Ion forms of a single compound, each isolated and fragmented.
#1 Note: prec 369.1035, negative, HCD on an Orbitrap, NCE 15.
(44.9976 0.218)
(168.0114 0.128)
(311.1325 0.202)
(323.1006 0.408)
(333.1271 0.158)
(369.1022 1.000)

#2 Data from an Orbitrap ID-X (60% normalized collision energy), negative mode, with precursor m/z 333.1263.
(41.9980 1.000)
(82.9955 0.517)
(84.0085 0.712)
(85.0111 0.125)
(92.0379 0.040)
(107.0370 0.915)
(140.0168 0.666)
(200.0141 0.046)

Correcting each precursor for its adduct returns 334.1341 from 369.1035 as [M+Cl]-; 334.1336 from 333.1263 as [M-H]-.
1. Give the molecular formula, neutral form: C17H22N2O3S
2. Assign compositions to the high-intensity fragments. from the [M-H]- precursor, 140.0168 C6H6NOS-, 107.0370 C6H5NO-, 84.0085 C3H2NO2-, 82.9955 C4H3S-, 41.9980 CNO-
3. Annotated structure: CCCCOc1ccc(NC(=O)NCC(O)c2cccs2)cc1
